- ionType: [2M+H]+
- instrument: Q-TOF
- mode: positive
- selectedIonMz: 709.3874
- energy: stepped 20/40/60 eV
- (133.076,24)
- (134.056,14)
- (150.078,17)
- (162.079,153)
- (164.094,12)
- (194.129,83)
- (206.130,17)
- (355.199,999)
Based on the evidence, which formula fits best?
C17H22N8O
Any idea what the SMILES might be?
O=C1CCC(CNc2ccc3nnc(C)n3n2)C(c2cnn(C)c2)N1C
